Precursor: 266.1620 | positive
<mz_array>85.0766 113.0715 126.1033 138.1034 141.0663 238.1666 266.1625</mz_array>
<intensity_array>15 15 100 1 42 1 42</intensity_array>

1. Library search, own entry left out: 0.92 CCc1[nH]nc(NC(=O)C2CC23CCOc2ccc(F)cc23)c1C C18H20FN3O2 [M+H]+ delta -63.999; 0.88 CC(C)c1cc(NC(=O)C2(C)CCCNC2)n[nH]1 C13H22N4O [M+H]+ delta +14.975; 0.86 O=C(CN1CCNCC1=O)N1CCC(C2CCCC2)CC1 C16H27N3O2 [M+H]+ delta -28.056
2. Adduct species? [M+H]+
3. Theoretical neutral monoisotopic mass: 265.1539
4. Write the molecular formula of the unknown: C12H19N5O2
5. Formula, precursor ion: C12H20N5O2+
6. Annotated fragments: 141.0663 C6H9N2O2+; 126.1033 C6H12N3+; 113.0715 C5H9N2O+; 85.0766 C4H9N2+
7. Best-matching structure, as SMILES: CCc1cc(NC(=O)CN2CCNCC2=O)n(C)n1
8. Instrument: Bruker timsTOF Pro 2
9. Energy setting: 20 eV
10. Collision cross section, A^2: 162.1
